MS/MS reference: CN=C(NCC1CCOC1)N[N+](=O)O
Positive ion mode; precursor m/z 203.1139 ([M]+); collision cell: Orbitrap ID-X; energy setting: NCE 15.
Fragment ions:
tall, above 30% of base peak: 87.0791	113.0948	114.1027	129.0898. medium, 5-30%: 73.0635	100.0870	112.0870	127.1105	128.1184	129.1261	157.1212	203.1144. short, below 5%: 58.0526	74.0713	86.0713	101.0948	145.0849	156.1134	173.1163.
